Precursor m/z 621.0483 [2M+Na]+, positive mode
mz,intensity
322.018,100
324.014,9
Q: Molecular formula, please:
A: C12H13NO4S2
Q: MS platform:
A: Bruker timsTOF Pro 2
Q: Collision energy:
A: 20 eV
Q: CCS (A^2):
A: 224.8
